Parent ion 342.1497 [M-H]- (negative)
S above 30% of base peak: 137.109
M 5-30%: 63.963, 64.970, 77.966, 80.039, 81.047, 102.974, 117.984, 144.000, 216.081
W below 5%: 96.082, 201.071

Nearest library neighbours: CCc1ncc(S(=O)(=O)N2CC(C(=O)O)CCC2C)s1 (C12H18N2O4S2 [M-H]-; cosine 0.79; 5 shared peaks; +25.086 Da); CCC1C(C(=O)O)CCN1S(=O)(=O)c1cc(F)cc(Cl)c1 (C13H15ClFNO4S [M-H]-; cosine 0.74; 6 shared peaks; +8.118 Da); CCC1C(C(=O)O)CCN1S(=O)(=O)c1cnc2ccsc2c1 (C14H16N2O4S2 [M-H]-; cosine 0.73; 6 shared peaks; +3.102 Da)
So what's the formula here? C15H25N3O4S
Annotated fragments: 137.109 C8H13N2-, 77.966 NO2S-, 63.963 O2S-
Structure, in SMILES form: O=S(=O)(c1cn(CCCC)nc1C)N1CCCC(CC(=O)O)C1
MS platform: Bruker timsTOF Pro 2
Which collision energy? 60 eV
CCS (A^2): 177.8
